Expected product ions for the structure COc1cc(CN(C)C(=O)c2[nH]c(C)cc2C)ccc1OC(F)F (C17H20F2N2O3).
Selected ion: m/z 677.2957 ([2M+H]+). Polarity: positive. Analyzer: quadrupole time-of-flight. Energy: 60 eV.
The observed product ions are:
187.057	100	C9H9F2O2+
122.060	36	C7H8NO+
137.060	29	C8H9O2+
282.129	5
135.091	3	C8H11N2+
244.076	3
108.081	2
